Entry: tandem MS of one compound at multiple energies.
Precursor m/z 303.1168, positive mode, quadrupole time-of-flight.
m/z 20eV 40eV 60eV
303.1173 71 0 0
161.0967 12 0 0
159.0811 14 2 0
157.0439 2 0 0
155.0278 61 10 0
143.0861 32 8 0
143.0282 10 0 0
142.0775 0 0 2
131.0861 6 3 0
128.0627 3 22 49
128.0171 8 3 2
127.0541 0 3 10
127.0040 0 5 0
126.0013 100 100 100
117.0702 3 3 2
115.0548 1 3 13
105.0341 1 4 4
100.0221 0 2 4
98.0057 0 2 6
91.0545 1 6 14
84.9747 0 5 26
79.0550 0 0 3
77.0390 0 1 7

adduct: [M+H]+
formula: C16H18N2O2S
smiles: c1cccc(C2OCCC2CNC(=O)c2csnc2C)c1
